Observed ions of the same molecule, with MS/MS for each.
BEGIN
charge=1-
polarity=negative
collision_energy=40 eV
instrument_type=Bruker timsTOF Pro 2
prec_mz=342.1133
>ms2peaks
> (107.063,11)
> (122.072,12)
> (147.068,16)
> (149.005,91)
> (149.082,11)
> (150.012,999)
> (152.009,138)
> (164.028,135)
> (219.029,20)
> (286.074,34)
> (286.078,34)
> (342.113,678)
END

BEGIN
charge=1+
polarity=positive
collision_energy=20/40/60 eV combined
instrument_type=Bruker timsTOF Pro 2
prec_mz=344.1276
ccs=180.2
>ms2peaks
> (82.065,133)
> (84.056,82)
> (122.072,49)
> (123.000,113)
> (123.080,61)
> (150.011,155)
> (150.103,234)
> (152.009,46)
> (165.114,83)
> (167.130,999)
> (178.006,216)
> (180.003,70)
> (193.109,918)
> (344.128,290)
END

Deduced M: 343.1206 from 342.1133 as [M-H]-; 343.1203 from 344.1276 as [M+H]+.
Question: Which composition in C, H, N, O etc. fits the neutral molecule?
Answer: C17H18ClN5O
Question: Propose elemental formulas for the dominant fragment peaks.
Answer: from the [M-H]- precursor, 150.012 C8H5ClN-; 149.005 C8H4ClN-
Question: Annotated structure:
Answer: Cn1cnnc1C1CCN(C(=O)c2[nH]c3ccccc3c2Cl)CC1
Question: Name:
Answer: 3-chloro-2-[4-(4-methyl-4H-1,2,4-triazol-3-yl)piperidine-1-carbonyl]-1H-indole
